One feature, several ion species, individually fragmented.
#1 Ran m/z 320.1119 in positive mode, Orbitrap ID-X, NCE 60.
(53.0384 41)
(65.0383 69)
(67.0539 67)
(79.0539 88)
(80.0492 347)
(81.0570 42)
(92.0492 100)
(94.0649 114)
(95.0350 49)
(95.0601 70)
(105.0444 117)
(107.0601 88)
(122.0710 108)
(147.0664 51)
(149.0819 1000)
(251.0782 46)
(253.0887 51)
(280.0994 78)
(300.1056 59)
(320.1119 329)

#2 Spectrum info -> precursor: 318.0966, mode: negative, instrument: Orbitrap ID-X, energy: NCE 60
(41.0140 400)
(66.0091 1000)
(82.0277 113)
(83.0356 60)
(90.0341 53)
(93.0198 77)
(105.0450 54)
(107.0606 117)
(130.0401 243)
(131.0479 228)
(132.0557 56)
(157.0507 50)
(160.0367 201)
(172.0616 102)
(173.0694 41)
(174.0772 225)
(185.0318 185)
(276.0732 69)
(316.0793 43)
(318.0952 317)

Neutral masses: 319.1046 from 320.1119 as [M+H]+, 319.1039 from 318.0966 as [M-H]-.
- State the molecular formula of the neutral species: C15H12F3N5
- Assign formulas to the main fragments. from the [M-H]- precursor, 174.0772 C8H8N5-, 172.0616 C8H6N5-, 160.0367 C7H5F3N-, 131.0479 C7H5N3-, 130.0401 C7H4N3-
- What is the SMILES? C1Cc2nc3ncnn3c(Nc3cccc(C(F)(F)F)c3)c2C1
